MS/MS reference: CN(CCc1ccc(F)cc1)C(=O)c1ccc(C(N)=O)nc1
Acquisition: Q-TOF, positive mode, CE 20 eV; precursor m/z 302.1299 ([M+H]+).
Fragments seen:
- intense, >30%: 257.109 [C15H14FN2O+] 285.104 [C16H14FN2O2+] 302.130 [C16H17FN3O2+]
- moderate, 5-30%: 123.061 [C8H8F+] 180.083 [C10H11FNO+] 214.066
- faint, <5%: 216.081 275.120
Ion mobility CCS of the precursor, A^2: 166.5
